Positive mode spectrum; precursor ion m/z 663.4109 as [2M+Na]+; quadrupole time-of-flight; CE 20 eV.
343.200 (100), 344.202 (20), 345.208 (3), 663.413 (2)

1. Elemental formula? C18H28N2O3
2. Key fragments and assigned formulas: 343.200 C18H28N2NaO3+
